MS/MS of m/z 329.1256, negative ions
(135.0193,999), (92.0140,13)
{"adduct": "[M-H]-", "neutral_mass": "330.1328", "candidate_formulas": "C16H18N4O4 (+0.2 ppm), C11H21F3N4O2S (-2.6 ppm), C10H19N8O3P (+3.3 ppm), C16H19ClN6 (-9.4 ppm), C12H22N6OS2 (+9.8 ppm); 56 CHNOPSFCl formulas within 10 ppm", "formula": "C16H18N4O4", "fragments": "135.0193 C6H3N2O2-", "smiles": "O=C(NCc1noc(-c2ccco2)n1)C1(C(=O)NC2CC2)CCC1", "instrument": "Bruker timsTOF Pro 2", "collision_energy": "20 eV", "ccs": "189.6"}
